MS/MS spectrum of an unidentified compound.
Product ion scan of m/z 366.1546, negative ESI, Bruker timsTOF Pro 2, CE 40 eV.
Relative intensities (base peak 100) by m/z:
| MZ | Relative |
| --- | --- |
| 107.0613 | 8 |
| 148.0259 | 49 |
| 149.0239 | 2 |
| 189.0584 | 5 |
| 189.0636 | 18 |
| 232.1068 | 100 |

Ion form [M-H]-; neutral M computed as 366.1546 + 1.0073 = 367.1619.
61 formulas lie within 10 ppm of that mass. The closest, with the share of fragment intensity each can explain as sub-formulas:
C17H20F3N5O -0.3 ppm, 100%
C14H21N7O5 +4.0 ppm, 97%
C13H22N9O2P -4.2 ppm, 100%
C14H29N3O4S2 +5.3 ppm, 99%
C17H20F3N5O and C13H22N9O2P explain the fragments about equally well. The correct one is C17H20F3N5O (-0.3 ppm, RDBE 9).
Can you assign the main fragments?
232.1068 C10H13F3N3-, loss of C7H6N2O
189.0636 C8H8F3N2-, loss of C9H11N3O
107.0613 C6H7N2-, loss of C11H12F3N3O
Candidate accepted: Cc1cnccc1NC(=O)N(C)CC1CCc2nc(C(F)(F)F)cn2C1, C17H20F3N5O.
